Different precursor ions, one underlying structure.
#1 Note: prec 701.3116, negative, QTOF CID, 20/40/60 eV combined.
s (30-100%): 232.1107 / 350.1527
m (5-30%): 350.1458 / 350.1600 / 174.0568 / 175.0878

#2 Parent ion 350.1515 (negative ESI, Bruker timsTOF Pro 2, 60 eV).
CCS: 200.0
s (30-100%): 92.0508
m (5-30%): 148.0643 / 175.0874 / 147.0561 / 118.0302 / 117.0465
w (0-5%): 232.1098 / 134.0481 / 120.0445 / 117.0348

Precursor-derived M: 351.1594 from 701.3116 as [2M-H]-, 351.1588 from 350.1515 as [M-H]-.
1. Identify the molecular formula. C20H21N3O3
2. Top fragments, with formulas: from the [M-H]- precursor, 175.0874 C10H11N2O-; 148.0643 C8H8N2O-; 147.0561 C8H7N2O-; 118.0302 C7H4NO-; 92.0508 C6H6N-
3. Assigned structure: O=C(Cc1ccccc1)NCC(=O)Nc1ccc(C(=O)NC2CC2)cc1
